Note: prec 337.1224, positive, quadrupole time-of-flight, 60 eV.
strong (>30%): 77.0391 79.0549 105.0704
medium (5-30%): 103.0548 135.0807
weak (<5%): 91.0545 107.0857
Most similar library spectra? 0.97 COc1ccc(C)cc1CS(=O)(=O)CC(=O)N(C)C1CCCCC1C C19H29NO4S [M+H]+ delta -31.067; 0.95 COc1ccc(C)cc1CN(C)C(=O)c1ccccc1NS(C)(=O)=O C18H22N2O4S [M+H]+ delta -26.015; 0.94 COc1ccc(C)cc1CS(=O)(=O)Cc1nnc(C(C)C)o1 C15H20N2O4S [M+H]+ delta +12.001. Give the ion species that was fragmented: [M+H]+. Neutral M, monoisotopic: 336.1144. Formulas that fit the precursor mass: C16H20N2O4S (+2.2 ppm), C13H18F2N2O6 (+5.4 ppm), C9H23ClFN4O4P (+6.5 ppm), C22H15F3 (+7.6 ppm); 79 CHNOPSFCl formulas within 10 ppm. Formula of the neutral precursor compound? C16H20N2O4S. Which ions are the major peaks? 135.0807 C9H11O+, 105.0704 C8H9+, 103.0548 C8H7+, 79.0549 C6H7+, 77.0391 C6H5+. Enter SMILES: CC(C(=O)Nc1cc(C)no1)S(=O)Cc1cc(C)ccc1OC.
